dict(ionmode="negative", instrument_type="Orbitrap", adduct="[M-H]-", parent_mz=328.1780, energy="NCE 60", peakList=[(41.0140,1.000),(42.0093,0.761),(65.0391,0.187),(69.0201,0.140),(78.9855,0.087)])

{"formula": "C17H23N5O2", "precursor_ion": "C17H22N5O2-", "fragments": "69.0201 CHN4-; 65.0391 C5H5-", "smiles": "CCC(CC(=O)N1CCC(O)(c2nn[nH]n2)CC1)c1ccccc1"}
